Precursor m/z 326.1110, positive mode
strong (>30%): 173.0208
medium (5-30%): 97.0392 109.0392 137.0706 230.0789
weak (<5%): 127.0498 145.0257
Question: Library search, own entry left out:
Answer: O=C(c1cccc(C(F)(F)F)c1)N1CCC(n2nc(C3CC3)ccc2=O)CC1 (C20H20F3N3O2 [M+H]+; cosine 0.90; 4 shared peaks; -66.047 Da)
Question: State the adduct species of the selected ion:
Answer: [M+H]+
Question: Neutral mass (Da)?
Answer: 325.1038
Question: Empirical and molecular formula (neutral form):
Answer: C15H14F3N3O2
Question: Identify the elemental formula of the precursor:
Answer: C15H15F3N3O2+
Question: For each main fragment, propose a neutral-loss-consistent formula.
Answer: 230.0789 C11H11F3NO+, 173.0208 C8H4F3O+, 137.0706 C7H9N2O+, 109.0392 C5H5N2O+, 97.0392 C4H5N2O+
Question: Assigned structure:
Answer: O=C(NCCCn1ncccc1=O)c1ccc(C(F)(F)F)cc1
Question: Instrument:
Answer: Orbitrap ID-X
Question: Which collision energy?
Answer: 60% (normalized)
